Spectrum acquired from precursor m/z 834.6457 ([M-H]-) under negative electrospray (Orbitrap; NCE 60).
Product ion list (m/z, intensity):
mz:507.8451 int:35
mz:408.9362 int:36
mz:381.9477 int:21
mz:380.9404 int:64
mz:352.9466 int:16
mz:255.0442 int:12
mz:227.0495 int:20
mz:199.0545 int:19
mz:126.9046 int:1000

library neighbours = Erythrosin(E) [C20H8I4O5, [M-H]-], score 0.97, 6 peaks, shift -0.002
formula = C20H8I4O5
fragments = 126.9046 I-
name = Erythrosin B
smiles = O=C1OC2(c3ccccc31)c1cc(I)c(O)c(I)c1Oc1c2cc(I)c(O)c1I
